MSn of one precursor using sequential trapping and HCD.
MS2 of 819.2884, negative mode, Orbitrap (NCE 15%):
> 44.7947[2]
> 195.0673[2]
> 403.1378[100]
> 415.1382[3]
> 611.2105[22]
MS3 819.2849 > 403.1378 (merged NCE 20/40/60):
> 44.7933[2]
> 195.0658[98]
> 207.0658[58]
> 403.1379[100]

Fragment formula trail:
C43H47O16- -(C22H24O8)-> C21H23O8-
Adduct	[M-H]-
Formula	C43H48O16
Class	Diphenylmethanes
Smiles	C(C)CC(=O)c1c(O)c(CC2=C(O)C(C)(C)C(=O)C(C(C)=O)=C2O)c(O)c(Cc2c(O)c(CC3=C(O)C(C)(C)C(=O)C(C(C)=O)=C3O)c(O)c(C(=O)CCC)c2O)c1O
Name	Dryocrassin ABBA
